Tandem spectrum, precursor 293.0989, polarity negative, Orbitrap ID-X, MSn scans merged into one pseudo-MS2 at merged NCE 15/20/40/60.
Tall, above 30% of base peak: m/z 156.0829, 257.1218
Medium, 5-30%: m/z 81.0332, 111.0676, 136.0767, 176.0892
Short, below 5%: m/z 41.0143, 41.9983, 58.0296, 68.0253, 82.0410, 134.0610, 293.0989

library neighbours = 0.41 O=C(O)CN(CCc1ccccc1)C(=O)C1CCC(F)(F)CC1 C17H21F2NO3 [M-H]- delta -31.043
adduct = [M+Cl]-
candidate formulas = C11H16F2N4O (+1.1 ppm), C13H20ClFN2 (-1.6 ppm), C13H22O3S (+2.1 ppm); 4 CHNOPSFCl formulas within 5 ppm
formula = C11H16F2N4O
fragments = 257.1218 C11H15F2N4O-; 176.0892 C8H12F2NO-; 156.0829 C8H11FNO-; 136.0767 C8H10NO-; 134.0610 C8H8NO-; 111.0676 C4H7N4-; 81.0332 C3H3N3-; 68.0253 C2H2N3-
name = 4,4-difluoro-N-methyl-N-[(4H-1,2,4-triazol-3-yl)methyl]cyclohexane-1-carboxamide
smiles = CN(Cc1ncn[nH]1)C(=O)C1CCC(F)(F)CC1
